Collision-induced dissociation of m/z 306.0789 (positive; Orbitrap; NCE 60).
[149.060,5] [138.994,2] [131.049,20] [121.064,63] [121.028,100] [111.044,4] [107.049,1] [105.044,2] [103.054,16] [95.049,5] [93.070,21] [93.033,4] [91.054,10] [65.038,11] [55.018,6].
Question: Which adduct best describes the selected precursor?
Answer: [M+H]+
Question: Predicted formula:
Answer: C15H15NO4S
Question: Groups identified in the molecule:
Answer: ester; amide; methoxy; benzene ring; thiophene
Question: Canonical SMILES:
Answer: CCOc1ccccc1C(=O)Nc1ccsc1C(=O)OC
